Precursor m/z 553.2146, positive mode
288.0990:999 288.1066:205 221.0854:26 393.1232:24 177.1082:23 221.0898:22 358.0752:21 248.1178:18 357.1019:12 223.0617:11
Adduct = [2M+Na]+
Formula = C14H16FNO3
Precursor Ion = C28H32F2N2NaO6+
Instrument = Bruker timsTOF Pro 2
Collision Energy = 20 eV
Ccs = 224.8
